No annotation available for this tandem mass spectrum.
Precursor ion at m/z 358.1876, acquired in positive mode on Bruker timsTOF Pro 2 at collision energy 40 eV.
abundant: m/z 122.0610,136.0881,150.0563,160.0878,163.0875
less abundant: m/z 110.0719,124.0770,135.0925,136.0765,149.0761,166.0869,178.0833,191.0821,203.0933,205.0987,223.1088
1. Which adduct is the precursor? [M+H]+
2. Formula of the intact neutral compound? C18H23N5O3
3. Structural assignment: COC1CC(c2nc(C3CC3)n[nH]2)N(C(=O)c2noc3c2CCCC3)C1
